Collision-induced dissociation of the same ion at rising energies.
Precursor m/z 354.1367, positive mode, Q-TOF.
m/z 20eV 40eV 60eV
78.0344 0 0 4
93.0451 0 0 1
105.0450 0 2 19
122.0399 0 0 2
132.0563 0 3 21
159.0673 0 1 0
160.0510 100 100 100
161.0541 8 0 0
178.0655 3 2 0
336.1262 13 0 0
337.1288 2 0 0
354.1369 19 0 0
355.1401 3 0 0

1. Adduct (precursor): [M+H]+
2. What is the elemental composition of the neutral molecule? C18H16FN5O2
3. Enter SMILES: c1cc(C)nc2c(C(=O)NC3CCN(c4ccccc4F)C3=O)cnn12
